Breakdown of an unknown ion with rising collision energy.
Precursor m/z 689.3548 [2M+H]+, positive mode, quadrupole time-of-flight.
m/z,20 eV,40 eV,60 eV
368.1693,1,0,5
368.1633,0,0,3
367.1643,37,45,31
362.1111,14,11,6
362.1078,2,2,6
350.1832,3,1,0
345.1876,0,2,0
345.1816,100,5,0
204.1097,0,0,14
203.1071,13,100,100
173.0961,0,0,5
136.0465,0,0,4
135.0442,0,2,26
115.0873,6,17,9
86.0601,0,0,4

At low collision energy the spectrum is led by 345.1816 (C19H25N2O4+); at high energy, 203.1071 (C13H15O2+) takes over.
Which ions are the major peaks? 345.1816 C19H25N2O4+; 203.1071 C13H15O2+; 135.0442 C8H7O2+; 115.0873 C5H11N2O+. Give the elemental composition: C19H24N2O4. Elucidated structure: O=C1CCN(C(=O)C2(c3ccc4c(c3)OCO4)CCCCC2)CCN1.
